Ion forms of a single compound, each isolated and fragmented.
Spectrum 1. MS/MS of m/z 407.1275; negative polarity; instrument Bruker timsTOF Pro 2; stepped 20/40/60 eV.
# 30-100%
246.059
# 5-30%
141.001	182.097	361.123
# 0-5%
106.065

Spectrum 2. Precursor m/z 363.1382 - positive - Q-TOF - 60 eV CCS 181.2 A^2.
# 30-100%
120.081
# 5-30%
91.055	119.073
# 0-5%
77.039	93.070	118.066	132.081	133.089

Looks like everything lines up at 362.1293 from 407.1275 as [M+HCOO]-, 362.1309 from 363.1382 as [M+H]+ neutral.
What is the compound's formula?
C18H22N2O4S
Which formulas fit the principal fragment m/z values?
from the [M+HCOO]- precursor, 361.123 C18H21N2O4S-, 246.059 C13H12NO2S-, 141.001 C6H5O2S-
Top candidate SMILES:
Cc1ccc(N(CCC(=O)NCCO)S(=O)(=O)c2ccccc2)cc1
What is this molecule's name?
N-(2-hydroxyethyl)-3-[N-(4-methylphenyl)benzenesulfonamido]propanamide
